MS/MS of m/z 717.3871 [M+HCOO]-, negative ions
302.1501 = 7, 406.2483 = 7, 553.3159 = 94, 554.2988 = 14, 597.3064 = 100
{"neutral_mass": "672.3887", "formula": "C39H52N4O6", "precursor_ion": "C40H53N4O8-", "class": "Peptidomimetics / Hybrid peptides", "smiles": "N(C(=O)C(Cc1ccccc1)CC(O)C(Cc1ccccc1)NC(=O)OC(C)(C)C)C(CC(C)C)C(=O)NC(Cc1ccccc1)C(N)=O", "instrument": "Orbitrap ID-X", "collision_energy": "NCE 20"}
